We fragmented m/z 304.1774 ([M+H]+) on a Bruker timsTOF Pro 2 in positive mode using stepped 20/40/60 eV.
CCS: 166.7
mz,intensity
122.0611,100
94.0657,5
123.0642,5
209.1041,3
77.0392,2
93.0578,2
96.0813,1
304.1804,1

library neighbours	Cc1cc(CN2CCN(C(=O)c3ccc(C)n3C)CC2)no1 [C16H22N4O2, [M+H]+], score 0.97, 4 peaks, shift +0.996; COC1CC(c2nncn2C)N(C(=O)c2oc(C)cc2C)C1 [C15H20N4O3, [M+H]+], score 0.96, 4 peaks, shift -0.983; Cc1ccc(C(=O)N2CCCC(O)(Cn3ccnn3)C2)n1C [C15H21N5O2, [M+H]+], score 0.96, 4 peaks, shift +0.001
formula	C15H21N5O2
fragments	209.1041 C9H13N4O2+; 122.0611 C7H8NO+; 94.0657 C6H8N+
smiles	Cc1ccn(C)c1C(=O)N1CCCC(O)(Cn2ccnn2)C1
